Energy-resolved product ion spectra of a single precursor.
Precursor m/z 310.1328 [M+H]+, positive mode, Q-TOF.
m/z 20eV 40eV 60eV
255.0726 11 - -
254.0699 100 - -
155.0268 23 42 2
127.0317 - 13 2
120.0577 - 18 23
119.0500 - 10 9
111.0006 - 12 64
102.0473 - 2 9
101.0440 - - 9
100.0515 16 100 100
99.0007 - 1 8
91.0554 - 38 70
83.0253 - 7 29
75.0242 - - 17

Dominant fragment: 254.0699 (C11H13ClN3O2+) at low energy, 100.0515 (C3H6N3O+) at high energy.
FORMULA	C15H20ClN3O2
SMILES	Cc1nn(C(C)(C)C)c(=O)n1CCOc1ccccc1Cl
NAME	1-tert-butyl-4-[2-(2-chlorophenoxy)ethyl]-3-methyl-4,5-dihydro-1H-1,2,4-triazol-5-one
